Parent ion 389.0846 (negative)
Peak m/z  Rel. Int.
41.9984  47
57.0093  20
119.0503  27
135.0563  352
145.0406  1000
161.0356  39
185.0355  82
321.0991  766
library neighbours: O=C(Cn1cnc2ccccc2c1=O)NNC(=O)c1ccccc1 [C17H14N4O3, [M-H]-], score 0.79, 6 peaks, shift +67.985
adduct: [M+Cl]-
neutral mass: 354.1150
formula: C18H18N4O2S
precursor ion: C18H18ClN4O2S-
fragments: 135.0563 C7H7N2O-; 41.9984 CNO-
rdbe: 12
smiles: Cc1ccc(-c2ccc(=O)n(C(C)C(=O)Nc3ncc(C)s3)n2)cc1
instrument: Orbitrap ID-X, MSn scans merged into one pseudo-MS2
collision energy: stepped or merged NCE 15/20/40/60
